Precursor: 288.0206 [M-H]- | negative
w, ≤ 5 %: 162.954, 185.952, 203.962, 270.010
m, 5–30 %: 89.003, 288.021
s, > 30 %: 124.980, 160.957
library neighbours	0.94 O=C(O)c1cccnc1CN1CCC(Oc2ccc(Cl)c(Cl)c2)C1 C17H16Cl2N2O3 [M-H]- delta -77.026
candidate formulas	C12H13Cl2NO3 (+2.2 ppm), C8H11ClF3N3OS (+5.3 ppm), C10H11NO7S (+7.8 ppm); 50 CHNOPSFCl formulas within 10 ppm
formula	C12H13Cl2NO3
precursor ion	C12H12Cl2NO3-
fragments	270.010 C12H10Cl2NO2-, 203.962 C7H4Cl2NO2-, 160.957 C6H3Cl2O-, 124.980 C6H2ClO-, 89.003 C6HO-
smiles	O=C(NC1CCCC1O)c1cc(Cl)cc(Cl)c1O
instrument	Bruker timsTOF Pro 2
collision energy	40 eV
ccs	161.5
